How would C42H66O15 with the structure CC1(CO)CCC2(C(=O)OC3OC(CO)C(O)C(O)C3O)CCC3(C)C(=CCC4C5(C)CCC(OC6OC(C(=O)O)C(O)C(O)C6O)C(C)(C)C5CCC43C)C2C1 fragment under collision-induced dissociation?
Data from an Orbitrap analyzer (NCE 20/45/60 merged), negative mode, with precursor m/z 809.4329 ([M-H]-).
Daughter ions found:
intense [over 30%]: 75.008 [C2H3O3-]	85.029 [C4H5O2-]	113.024 [C5H5O3-]
